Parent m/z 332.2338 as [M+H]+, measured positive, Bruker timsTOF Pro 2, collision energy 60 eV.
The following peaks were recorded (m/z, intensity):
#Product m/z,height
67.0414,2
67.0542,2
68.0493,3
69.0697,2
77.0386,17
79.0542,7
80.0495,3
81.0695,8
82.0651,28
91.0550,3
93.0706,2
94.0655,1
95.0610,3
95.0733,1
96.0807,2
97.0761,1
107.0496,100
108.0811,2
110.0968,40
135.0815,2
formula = C19H29N3O2
smiles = CCOc1ccc(CN(C)C(=O)CNC2CCNC23CCC3)cc1
